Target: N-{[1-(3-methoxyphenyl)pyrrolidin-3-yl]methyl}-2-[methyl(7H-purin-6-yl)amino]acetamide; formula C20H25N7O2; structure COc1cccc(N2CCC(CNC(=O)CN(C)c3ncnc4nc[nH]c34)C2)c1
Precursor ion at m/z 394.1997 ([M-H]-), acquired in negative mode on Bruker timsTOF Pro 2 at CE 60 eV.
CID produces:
| m/z | rel. int. | ion |
|---|---|---|
| 90.009 | 4 |  |
| 92.025 | 4 |  |
| 117.020 | 47 | C5HN4- |
| 118.028 | 100 | C7H4NO- |
| 132.031 | 2 | C5H2N5- |
| 132.044 | 15 | C8H6NO- |
| 133.043 | 27 |  |
| 144.031 | 14 | C6H2N5- |
| 145.039 | 25 |  |
| 146.047 | 60 | C6H4N5- |
| 148.062 | 35 | C6H6N5- |
| 160.063 | 74 | C7H6N5- |
| 162.078 | 28 | C7H8N5- |
| 171.041 | 4 | C7H3N6- |
| 173.034 | 27 |  |
| 188.057 | 2 | C8H6N5O- |
Collision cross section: 202.1
